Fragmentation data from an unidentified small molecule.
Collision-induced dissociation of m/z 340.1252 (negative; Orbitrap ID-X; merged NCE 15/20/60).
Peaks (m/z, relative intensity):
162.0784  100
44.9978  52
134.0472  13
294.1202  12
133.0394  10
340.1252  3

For [M+HCOO]- the neutral molecule weighs 340.1252 - 44.9982 = 295.1270.
Formula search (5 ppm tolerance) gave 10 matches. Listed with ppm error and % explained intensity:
C7H17F4N5O3 +0.8 ppm, 40%
C11H21NO8 +1.0 ppm, 34%
C13H18FN5S +1.0 ppm, 100%
C12H17N5O4 -3.6 ppm, 100%
Tied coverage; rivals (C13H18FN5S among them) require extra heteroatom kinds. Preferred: C12H17N5O4, -3.6 ppm, RDBE 7.
Can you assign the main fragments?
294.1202 C12H16N5O4-, loss of formic acid from the adduct (CH2O2)
162.0784 C7H8N5-, loss of C6H10O6
134.0472 C5H4N5-, loss of C8H14O6; deprotonated adenine
133.0394 C5H3N5-, loss of C8H15O6
Rough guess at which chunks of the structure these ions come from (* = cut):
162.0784 *n1cnc2c(NCC)ncnc21
134.0472 *Nc1ncnc2c1ncn2*
133.0394 *Nc1ncnc2c1ncn2*
This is n6-ethyladenosine (C12H17N5O4): CCNc1ncnc2c1ncn2C1OC(CO)C(O)C1O
